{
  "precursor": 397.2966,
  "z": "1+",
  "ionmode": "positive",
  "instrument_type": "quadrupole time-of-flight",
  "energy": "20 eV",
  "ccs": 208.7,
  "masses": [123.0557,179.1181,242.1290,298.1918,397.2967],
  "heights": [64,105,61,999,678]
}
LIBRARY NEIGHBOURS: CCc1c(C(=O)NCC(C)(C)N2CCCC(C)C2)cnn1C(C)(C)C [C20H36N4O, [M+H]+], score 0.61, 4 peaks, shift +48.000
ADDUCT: [M+H]+
FORMULA: C24H36N4O
PRECURSOR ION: C24H37N4O+
RDBE: 9
SMILES: Cc1nn(C(C)(C)C)c(C)c1C(=O)NCC(c1ccccc1)N1CCC(C)CC1
